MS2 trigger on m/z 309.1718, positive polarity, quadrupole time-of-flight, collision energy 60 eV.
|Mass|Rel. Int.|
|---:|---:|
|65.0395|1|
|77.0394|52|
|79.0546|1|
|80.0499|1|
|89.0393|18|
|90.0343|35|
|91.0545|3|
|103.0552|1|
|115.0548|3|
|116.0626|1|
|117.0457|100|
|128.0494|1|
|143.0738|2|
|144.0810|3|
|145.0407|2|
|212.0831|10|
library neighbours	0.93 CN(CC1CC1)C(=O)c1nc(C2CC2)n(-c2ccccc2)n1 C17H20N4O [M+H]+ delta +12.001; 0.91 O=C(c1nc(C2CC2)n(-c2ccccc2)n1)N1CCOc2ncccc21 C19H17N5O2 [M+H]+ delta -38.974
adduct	[M+H]+
candidate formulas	C18H20N4O (+2.6 ppm), C16H25N2O2P (-2.7 ppm), C14H25FO6 (+3.3 ppm), C13H26FN2O3P (-6.4 ppm); 24 CHNOPSFCl formulas within 10 ppm
formula	C18H20N4O
groups	amide, benzene ring
smiles	C=CCN(CC=C)C(=O)c1nc(C2CC2)n(-c2ccccc2)n1
